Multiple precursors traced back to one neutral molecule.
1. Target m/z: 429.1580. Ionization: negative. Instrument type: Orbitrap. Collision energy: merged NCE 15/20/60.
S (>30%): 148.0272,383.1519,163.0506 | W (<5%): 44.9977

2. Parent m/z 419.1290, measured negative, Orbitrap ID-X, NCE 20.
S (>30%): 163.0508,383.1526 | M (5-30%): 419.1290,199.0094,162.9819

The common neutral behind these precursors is 384.1598 from 429.1580 as [M+HCOO]-, 384.1596 from 419.1290 as [M+Cl]-.
FORMULA: C20H21FN4O3
FRAGMENTS: from the [M+Cl]- precursor, 383.1526 C20H20FN4O3-; 163.0508 C8H7N2O2-
SMILES: Cn1c(=O)oc2cc(NC(=O)NCC3CCN(c4ccc(F)cc4)C3)ccc21
NAME: 1-{[1-(4-fluorophenyl)pyrrolidin-3-yl]methyl}-3-(3-methyl-2-oxo-2,3-dihydro-1,3-benzoxazol-6-yl)urea
